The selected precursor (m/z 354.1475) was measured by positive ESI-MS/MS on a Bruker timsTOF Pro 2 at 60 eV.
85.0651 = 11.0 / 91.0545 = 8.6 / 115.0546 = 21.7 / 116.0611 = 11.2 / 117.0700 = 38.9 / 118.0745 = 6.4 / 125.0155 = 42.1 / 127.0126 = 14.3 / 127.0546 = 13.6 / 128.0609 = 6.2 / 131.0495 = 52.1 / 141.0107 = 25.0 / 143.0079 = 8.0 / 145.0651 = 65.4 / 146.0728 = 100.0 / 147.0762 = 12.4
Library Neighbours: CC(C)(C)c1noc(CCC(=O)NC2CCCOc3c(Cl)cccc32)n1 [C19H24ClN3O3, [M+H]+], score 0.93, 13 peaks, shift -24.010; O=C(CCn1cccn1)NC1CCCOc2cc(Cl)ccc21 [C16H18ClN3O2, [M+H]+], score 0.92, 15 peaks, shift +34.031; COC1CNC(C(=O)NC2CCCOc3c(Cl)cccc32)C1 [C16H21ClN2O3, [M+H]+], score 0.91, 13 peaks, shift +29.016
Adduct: [M+H]+
Neutral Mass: 353.1394
Candidate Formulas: C14H25F2N3OS2 (-1.4 ppm), C18H24ClNO4 (+2.4 ppm), C15H28ClNO4S (-7.2 ppm), C13H22ClF2N5O2 (-7.9 ppm); 66 CHNOPSFCl formulas within 10 ppm
Formula: C18H24ClNO4
Rdbe: 7
Smiles: CC(OCC1CCCO1)C(=O)NC1CCCOc2c(Cl)cccc21
